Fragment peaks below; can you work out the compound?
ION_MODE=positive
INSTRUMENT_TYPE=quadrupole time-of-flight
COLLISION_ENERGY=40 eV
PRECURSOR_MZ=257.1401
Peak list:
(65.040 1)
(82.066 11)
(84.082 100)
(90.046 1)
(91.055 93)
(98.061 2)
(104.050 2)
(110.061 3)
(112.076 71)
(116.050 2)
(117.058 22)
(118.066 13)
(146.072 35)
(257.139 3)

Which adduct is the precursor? [M+H]+
Anyone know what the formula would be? C14H16N4O
Canonical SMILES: CN1CCCC(n2cc(-c3ccccc3)nn2)C1=O
